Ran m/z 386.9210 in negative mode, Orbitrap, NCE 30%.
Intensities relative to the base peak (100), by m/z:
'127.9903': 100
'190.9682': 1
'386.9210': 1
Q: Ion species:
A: [M-H]-
Q: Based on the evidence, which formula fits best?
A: C13H10BrClN2O3S
Q: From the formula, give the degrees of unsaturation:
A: 9
Q: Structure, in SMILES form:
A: O=C(Cc1ccc(Br)cc1)NS(=O)(=O)c1ccc(Cl)cn1
